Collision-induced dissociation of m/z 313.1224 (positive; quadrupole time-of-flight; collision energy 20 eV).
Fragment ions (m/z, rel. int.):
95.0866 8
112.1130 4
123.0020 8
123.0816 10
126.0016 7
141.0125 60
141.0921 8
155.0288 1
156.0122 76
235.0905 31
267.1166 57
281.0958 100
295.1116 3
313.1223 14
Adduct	[M+H]+
Formula	C14H20N2O4S
Groups	carboxylic acid; amide; methoxy; thiazole
Smiles	COCc1ncsc1C(=O)NC1(C(=O)O)CCCCCC1
